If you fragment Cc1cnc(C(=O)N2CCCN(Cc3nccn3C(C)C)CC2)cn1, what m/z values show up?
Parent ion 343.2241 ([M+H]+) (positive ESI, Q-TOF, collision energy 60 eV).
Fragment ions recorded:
strong (>30%): 81.045 [C4H5N2+] 93.045 [C5H5N2+] 190.098 [C10H12N3O+]
medium (5-30%): 112.100 [C6H12N2+] 121.040 [C6H5N2O+] 123.092 [C7H11N2+] 160.087 [C9H10N3+]
weak (<5%): 66.034 [C4H4N+] 120.056 [C6H6N3+] 150.066 [C7H8N3O+] 164.082 [C8H10N3O+] 178.098 [C9H12N3O+]
